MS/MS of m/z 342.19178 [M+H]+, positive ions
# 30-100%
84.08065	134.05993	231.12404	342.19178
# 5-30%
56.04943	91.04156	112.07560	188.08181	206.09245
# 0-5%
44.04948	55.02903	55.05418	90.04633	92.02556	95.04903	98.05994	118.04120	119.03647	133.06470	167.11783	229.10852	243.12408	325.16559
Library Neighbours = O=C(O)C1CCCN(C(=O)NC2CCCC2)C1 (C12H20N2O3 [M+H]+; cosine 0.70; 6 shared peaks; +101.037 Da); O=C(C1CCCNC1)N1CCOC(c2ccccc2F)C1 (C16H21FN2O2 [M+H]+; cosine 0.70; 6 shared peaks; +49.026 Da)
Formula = C18H23N5O2
Fragments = 243.12408 C13H15N4O+; 231.12404 C12H15N4O+; 188.08181 C10H10N3O+; 134.05993 C8H8NO+; 112.07560 C6H10NO+; 91.04156 C6H5N+; 84.08065 C5H10N+; 56.04943 C3H6N+
Smiles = c1(-c2nnc3n2CCN(C(=O)C2CCCNC2)C3)ccc(OC)cc1
Name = 3-[3-(4-METHOXYPHENYL)-5H,6H,7H,8H-[1,2,4]TRIAZOLO[4,3-A]PYRAZINE-7-CARBONYL]PIPERIDINE
Instrument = Orbitrap ID-X, MSn scans merged into one pseudo-MS2
Collision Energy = NCE 20/40/45/60 merged
